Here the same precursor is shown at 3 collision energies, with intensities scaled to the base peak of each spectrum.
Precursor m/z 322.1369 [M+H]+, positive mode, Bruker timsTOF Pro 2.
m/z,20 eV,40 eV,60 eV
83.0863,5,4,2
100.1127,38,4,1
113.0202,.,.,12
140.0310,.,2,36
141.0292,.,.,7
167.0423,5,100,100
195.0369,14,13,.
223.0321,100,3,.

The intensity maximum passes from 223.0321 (C10H5F2N2O2+) at low energy to 167.0423 (C8H5F2N2+) at high energy.
Propose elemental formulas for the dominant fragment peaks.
223.0321 C10H5F2N2O2+; 195.0369 C9H5F2N2O+; 167.0423 C8H5F2N2+; 100.1127 C6H14N+
Assigned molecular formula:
C16H17F2N3O2
Identify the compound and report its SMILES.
CC1(C)CCCN1C(=O)Cn1c(=O)cnc2cc(F)c(F)cc21
What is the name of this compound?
1-[2-(2,2-dimethylpyrrolidin-1-yl)-2-oxoethyl]-6,7-difluoro-1,2-dihydroquinoxalin-2-one
